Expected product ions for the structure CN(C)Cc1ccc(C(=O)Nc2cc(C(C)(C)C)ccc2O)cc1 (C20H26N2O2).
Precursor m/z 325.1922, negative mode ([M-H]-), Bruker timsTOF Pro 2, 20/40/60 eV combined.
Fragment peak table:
<5%:
264.138	307.181
5-30%:
148.077	174.056	175.064	190.087	281.142
>30%:
163.101	325.193
CCS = 195.8
